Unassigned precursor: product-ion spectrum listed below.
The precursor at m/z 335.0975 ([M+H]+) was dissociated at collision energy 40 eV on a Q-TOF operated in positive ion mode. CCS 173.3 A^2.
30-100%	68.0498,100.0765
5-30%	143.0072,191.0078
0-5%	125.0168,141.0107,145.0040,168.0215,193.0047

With [M+H]+ as the ion type, we get M = 335.0975 - 1.0073 = 334.0902.
Elemental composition C14H17ClF2N2O3 (+1.9 ppm, RDBE 6), picked from 88 formulas within 10 ppm.
Proposed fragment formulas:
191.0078 C8H6ClF2O+, loss of C6H12N2O2
100.0765 C5H10NO+, loss of C9H8ClF2NO2
68.0498 C4H6N+, loss of C10H12ClF2NO3
So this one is (2R,4R)-N-{[5-chloro-2-(difluoromethoxy)phenyl]methyl}-4-methoxypyrrolidine-2-carboxamide, C14H17ClF2N2O3, with SMILES COC1CNC(C(=O)NCc2cc(Cl)ccc2OC(F)F)C1.
